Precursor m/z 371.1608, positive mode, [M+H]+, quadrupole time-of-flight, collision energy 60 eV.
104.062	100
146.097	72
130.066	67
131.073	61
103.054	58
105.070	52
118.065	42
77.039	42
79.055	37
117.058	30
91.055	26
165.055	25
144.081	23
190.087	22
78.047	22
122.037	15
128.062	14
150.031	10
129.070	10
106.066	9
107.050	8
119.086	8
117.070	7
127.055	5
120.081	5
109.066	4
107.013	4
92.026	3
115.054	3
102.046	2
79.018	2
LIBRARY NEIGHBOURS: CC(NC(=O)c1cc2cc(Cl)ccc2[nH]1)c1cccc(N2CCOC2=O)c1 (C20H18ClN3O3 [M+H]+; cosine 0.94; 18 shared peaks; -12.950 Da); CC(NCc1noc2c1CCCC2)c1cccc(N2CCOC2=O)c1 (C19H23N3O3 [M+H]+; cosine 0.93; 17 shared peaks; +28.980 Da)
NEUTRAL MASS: 370.1529
FORMULA: C20H22N2O5
RDBE: 11
GROUPS: amide; methoxy; carbamate; benzene ring
SMILES: COc1ccc(OC)c(C(=O)NC(C)c2ccc(N3CCOC3=O)cc2)c1
